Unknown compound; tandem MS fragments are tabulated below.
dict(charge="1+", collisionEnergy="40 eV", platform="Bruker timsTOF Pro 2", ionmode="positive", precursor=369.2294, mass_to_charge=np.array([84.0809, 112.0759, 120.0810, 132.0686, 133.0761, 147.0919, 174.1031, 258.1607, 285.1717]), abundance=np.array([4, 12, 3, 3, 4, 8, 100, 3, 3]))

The [M+H]+ assignment implies a neutral mass of 369.2294 - 1.0073 = 368.2221 Da.
The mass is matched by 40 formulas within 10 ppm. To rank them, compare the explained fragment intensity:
C21H28N4O2 +2.4 ppm, 100%
C14H25FN10O +6.6 ppm, 100%
C18H29FN4O3 -0.7 ppm, 95%
C18H32N4O2S -6.7 ppm, 95%
Result: C21H28N4O2 (+2.4 ppm, RDBE 10). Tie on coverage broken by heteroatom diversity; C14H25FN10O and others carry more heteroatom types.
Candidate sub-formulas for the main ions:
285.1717 C16H21N4O+, loss of C5H8O
258.1607 C15H20N3O+, loss of C6H9NO
174.1031 C10H12N3+, loss of C11H17NO2
147.0919 C9H11N2+, loss of C12H18N2O2
112.0759 C6H10NO+, loss of C15H19N3O
84.0809 C5H10N+, loss of C16H19N3O2; tetrahydropyridinium (piperidine type)
Explained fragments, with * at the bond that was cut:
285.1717 *N1CCC(C(=O)Nc2ccnn2-c2ccccc2C)CC1
174.1031 *Nc1ccnn1-c1ccccc1C
84.0809 *C1CCN(*)CC1
Hence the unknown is Cc1ccccc1-n1nccc1NC(=O)C1CCN(C(=O)C(C)(C)C)CC1, corresponding to C21H28N4O2.
